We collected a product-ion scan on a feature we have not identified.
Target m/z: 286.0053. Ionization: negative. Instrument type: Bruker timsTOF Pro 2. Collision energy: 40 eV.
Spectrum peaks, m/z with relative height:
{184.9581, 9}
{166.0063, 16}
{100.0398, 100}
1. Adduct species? [M-H]-
2. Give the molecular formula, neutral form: C12H11Cl2NO3
3. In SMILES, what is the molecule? O=C(Cc1c(Cl)cccc1Cl)NC1(C(=O)O)CC1
4. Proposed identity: 1-[2-(2,6-dichlorophenyl)acetamido]cyclopropane-1-carboxylic acid
